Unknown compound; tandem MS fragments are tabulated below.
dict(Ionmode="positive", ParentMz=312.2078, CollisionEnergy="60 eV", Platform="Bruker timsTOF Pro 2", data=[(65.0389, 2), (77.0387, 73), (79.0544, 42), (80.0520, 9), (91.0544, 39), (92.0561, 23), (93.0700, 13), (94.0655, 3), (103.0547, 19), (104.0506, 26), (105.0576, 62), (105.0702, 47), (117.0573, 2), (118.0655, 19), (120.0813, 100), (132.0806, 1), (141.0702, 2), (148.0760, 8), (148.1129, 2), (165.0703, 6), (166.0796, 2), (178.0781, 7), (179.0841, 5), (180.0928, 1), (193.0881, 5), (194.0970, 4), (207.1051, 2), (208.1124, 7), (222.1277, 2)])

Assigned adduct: [M+H]+. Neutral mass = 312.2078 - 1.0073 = 311.2005 Da.
Taking C19H25N3O from the 15 candidates at 10 ppm (+2.4 ppm error, RDBE 9).
Fragments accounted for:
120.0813 C8H10N+, loss of C11H16N2O
118.0655 C8H8N+, loss of C11H18N2O
105.0702 C8H9+, loss of C11H17N3O
105.0576 C7H7N+, loss of C12H19N2O
104.0506 C7H6N+, loss of C12H20N2O
103.0547 C8H7+, loss of C11H19N3O
91.0544 C7H7+, loss of C12H19N3O; benzyl/tropylium
79.0544 C6H7+, loss of C13H19N3O
77.0387 C6H5+, loss of C13H21N3O; phenyl
Fragment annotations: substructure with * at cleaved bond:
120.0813 *c1cccc(N(C)C)c1
118.0655 *c1cccc(N(C)C)c1
105.0702 *Cc1ccccc1C*
103.0547 *Cc1ccccc1C*
The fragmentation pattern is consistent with CN(C)Cc1ccccc1CNC(=O)c1cccc(N(C)C)c1, formula C19H25N3O.
